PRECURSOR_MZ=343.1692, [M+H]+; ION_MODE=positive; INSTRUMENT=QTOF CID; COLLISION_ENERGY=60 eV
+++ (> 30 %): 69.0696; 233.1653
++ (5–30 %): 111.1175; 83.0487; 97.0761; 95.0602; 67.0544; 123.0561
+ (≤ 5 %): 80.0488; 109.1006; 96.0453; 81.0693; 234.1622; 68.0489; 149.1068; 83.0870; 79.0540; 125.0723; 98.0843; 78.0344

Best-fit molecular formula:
C16H26N2O4S
Write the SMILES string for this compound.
CC1(C)CCC(c2nc(C3(S(C)(=O)=O)CCOCC3)no2)CC1
